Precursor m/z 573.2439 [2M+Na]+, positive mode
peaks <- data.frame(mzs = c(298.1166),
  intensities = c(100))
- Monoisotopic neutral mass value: 275.1270
- Suggest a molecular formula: C14H17N3O3
- MS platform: Bruker timsTOF Pro 2
- Energy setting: stepped 20/40/60 eV
- Collision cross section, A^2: 248.8
